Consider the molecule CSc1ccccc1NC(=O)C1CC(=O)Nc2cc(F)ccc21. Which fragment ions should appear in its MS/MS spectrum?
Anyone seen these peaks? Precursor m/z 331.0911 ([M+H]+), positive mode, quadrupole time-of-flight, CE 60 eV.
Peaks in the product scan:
<mz>164.051 154.040 146.040 136.056 126.034 119.030 109.045 93.058</mz>
<i>11.1 5.8 100.0 5.2 12.5 2.9 14.4 7.0</i>
<ann>"C9H7FNO+" "" "C9H5FN+" "C8H7FN+" "C9H4N+" "C8H4F+" "C7H6F+" ""</ann>
Collision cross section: 174.2
